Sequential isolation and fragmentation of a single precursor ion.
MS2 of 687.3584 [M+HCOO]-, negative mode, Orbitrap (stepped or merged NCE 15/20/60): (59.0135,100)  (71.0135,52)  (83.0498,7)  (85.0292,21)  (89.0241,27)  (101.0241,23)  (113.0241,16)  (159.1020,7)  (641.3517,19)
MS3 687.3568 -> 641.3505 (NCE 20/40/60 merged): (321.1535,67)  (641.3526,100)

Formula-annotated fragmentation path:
C34H55O14- -(CH2O2)-> C33H53O12-
Chemical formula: C33H54O12
Superclass/class: Lipids and lipid-like molecules > Steroids and steroid derivatives > Bile acids, alcohols and derivatives
SMILES: CC(C)(CCC(O)C(C)(O)C1CCC2(O)C3=CC(=O)C4CC(O)C(O)CC4(C)C3CCC12C)OC1OC(CO)C(O)C(O)C1O
Natural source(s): Rhaponticum carthamoides, Pfaffia iresinoides
